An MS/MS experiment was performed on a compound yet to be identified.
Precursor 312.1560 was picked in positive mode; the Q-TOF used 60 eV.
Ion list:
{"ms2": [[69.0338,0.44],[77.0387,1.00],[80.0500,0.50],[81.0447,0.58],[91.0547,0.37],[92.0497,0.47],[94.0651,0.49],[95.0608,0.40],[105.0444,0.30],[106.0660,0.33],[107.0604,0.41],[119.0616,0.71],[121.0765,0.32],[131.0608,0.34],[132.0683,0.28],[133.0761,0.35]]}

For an [M+H]+ ion, the uncharged species has mass 312.1560 - 1.0073 = 311.1487 Da.
Accurate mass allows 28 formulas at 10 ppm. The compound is C14H21N3O5 (+1.9 ppm, 6 rings plus double bonds).
The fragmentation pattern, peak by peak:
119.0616 C7H7N2+, loss of C7H15NO5
94.0651 C6H8N+, loss of C8H14N2O5
92.0497 C6H6N+, loss of C8H16N2O5
81.0447 C4H5N2+, loss of C10H17NO5
80.0500 C5H6N+, loss of C9H16N2O5
Cleaved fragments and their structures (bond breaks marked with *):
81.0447 *Cn1cc(*)cn1
Pretty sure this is COCCn1cc(C2OCCC2C(=O)NC(C)C(=O)O)cn1 - formula checks out as C14H21N3O5.
